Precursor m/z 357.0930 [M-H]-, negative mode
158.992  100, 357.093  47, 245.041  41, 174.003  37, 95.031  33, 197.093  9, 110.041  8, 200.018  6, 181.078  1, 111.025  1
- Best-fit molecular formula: C15H19FN2O5S
- Which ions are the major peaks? 245.041 C9H10FN2O3S-, 200.018 C8H7FNO2S-, 197.093 C9H13N2O3-, 174.003 C6H5FNO2S-, 158.992 C6H4FO2S-, 95.031 C6H4F-
- Which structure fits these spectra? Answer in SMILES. CC(NS(=O)(=O)c1ccc(F)cc1)C(=O)NC1(CC(=O)O)CCC1
- Instrument: Bruker timsTOF Pro 2
- Collision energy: 20/40/60 eV combined
- CCS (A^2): 172.4
